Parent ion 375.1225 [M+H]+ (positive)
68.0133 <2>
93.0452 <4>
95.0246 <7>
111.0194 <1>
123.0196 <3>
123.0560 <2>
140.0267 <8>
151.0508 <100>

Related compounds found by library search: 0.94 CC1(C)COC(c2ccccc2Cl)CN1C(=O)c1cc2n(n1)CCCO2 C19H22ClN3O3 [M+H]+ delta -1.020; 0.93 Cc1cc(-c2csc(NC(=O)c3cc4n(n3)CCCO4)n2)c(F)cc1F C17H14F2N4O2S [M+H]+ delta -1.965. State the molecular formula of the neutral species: C18H19ClN4O3. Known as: N-[1-(2-chlorophenyl)-2-oxopyrrolidin-3-yl]-N-methyl-5H,6H,7H-pyrazolo[3,2-b][1,3]oxazine-2-carboxamide. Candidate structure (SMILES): CN(C(=O)c1cc2n(n1)CCCO2)C1CCN(c2ccccc2Cl)C1=O. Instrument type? Bruker timsTOF Pro 2. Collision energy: 60 eV. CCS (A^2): 185.6.
